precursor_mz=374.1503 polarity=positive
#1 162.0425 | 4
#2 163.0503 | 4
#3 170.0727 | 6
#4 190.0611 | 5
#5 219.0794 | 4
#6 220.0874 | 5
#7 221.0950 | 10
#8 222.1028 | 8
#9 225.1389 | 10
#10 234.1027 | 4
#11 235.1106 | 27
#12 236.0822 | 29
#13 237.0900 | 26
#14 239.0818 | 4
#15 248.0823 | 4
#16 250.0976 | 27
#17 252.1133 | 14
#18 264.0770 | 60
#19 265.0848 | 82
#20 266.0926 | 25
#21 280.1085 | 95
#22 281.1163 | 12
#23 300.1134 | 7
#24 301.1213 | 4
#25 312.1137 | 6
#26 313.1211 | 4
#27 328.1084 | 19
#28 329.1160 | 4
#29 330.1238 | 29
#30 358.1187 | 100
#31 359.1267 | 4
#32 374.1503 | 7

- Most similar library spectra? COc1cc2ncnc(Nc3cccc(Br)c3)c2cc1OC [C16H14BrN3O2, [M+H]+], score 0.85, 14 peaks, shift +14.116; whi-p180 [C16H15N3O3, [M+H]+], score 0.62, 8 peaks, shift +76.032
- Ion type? [M+H]+
- Empirical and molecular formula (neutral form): C22H19N3O3
- Fragment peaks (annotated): 358.1187 C21H16N3O3+, 330.1238 C20H16N3O2+, 280.1085 C16H14N3O2+, 264.0770 C15H10N3O2+, 236.0822 C14H10N3O+
- What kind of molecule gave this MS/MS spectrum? Benzenoids > Benzene and substituted derivatives > Diphenylethers
- Molecular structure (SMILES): COc1cc2ncnc(Nc3ccc(Oc4ccccc4)cc3)c2cc1OC
- Instrument: Orbitrap ID-X
- Energy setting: NCE 60%
